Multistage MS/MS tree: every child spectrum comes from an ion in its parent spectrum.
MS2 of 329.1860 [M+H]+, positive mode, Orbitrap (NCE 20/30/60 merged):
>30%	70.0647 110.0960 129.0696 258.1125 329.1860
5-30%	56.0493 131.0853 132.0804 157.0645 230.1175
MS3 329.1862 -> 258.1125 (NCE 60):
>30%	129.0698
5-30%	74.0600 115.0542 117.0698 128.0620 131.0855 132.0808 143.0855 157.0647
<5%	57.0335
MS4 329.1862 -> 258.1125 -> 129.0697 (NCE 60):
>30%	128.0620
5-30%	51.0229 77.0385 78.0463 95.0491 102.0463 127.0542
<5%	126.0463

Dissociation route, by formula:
C19H25N2O3+ -(C4H9N)-> C15H16NO3+ -(C5H7NO3)-> C10H9+
- Suggest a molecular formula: C19H24N2O3
- Identify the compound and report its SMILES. CN(CC(O)CN1C(=O)CC2(CCc3ccccc32)C1=O)C1CC1
